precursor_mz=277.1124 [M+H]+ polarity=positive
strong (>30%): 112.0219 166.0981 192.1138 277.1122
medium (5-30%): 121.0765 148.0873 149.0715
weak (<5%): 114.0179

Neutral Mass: 276.1045
Formula: C13H16N4OS
Smiles: c1csc(C(C)NC(=O)c2cc(N(C)C)ccn2)n1
Name: 4-(dimethylamino)-N-[(1S)-1-(1,3-thiazol-2-yl)ethyl]pyridine-2-carboxamide
Instrument: Bruker timsTOF Pro 2
Collision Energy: 20 eV
Ccs: 164.0
